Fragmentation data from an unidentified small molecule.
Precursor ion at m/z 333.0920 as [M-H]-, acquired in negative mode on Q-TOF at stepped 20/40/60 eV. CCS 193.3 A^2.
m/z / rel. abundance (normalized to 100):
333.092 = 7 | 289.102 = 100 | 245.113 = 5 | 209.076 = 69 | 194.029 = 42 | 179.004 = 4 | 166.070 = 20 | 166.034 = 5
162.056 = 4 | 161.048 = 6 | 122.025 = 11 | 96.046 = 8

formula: C16H18N2O4S
smiles: Cc1nc(C2CCCC2)sc1C(=O)NCc1ccc(C(=O)O)o1
